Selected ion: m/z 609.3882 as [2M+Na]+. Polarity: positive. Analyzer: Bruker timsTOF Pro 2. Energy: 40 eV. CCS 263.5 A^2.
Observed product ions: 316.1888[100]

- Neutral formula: C17H27NO3
- Precursor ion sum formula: C34H54N2NaO6+
- Label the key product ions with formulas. 316.1888 C17H27NNaO3+
- Index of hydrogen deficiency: 5
- What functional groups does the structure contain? carboxylic acid, amide
- Inferred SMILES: O=C(NC(CC1CCCCC1)C(=O)O)C1CCC2CC2C1
- What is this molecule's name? 2-({bicyclo[4.1.0]heptan-3-yl}formamido)-3-cyclohexylpropanoic acid
